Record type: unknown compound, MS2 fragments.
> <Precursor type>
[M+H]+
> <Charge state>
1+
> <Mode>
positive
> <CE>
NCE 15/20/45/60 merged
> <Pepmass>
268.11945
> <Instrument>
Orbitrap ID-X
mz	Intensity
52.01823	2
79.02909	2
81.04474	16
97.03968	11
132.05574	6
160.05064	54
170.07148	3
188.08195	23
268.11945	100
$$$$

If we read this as [M+H]+, the neutral should be 268.11945 - 1.0073 = 267.1122 Da.
Mass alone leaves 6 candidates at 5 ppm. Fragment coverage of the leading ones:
C6H15ClFN9 -0.5 ppm, 86%
C14H13N5O +0.6 ppm, 100%
C14H21NS2 +2.4 ppm, 2%
C11H14FN5O2 -3.7 ppm, 97%
Tied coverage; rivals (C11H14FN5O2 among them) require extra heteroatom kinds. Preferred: C14H13N5O, +0.6 ppm, RDBE 11.
The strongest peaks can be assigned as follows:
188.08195 C10H10N3O+, loss of C4H4N2
170.07148 C10H8N3+, loss of C4H6N2O
160.05064 C8H6N3O+, loss of C6H8N2
132.05574 C7H6N3+, loss of C7H8N2O
81.04474 C4H5N2+, loss of C10H9N3O
These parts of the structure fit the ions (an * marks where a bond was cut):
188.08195 *C(=O)Nc1nc2ccccc2n1CC
160.05064 *C(=O)Nc1nc2ccccc2n1*
132.05574 *Nc1nc2ccccc2n1*
81.04474 *c1cnccn1
The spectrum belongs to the C14H13N5O compound CCn1c(NC(=O)c2cnccn2)nc2ccccc21.
Isomers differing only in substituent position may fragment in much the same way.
